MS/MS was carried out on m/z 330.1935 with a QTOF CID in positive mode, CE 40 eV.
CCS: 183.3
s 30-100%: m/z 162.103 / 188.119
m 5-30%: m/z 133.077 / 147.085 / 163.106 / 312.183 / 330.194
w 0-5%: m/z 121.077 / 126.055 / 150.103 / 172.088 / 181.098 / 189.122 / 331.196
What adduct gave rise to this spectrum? [M+H]+
Based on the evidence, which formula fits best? C17H23N5O2
Can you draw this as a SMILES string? CNC(=O)C1CC(=O)N(C2CN(c3cc(C)nc(C4CC4)n3)C2)C1
What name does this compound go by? 1-[1-(2-cyclopropyl-6-methylpyrimidin-4-yl)azetidin-3-yl]-N-methyl-5-oxopyrrolidine-3-carboxamide
